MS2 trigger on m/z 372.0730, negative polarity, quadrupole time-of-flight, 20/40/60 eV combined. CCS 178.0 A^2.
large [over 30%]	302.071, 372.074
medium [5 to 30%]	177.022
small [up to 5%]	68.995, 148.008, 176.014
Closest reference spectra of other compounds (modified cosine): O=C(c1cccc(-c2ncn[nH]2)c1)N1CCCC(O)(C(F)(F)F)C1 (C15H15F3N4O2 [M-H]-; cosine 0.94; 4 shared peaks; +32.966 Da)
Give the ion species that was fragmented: [M-H]-
Candidate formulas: C16H15ClF3N3O2 (-0.6 ppm), C11H18ClF6N3S (-3.1 ppm), C8H16ClF4N5O5 (+7.1 ppm); 136 CHNOPSFCl formulas within 10 ppm
What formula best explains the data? C16H15ClF3N3O2
Which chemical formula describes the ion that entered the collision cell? C16H14ClF3N3O2-
Which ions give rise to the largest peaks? 302.071 C15H13ClN3O2-, 177.022 C9H6ClN2-
Inferred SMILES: O=C(c1c[nH]nc1-c1cccc(Cl)c1)N1CCCC(O)(C(F)(F)F)C1
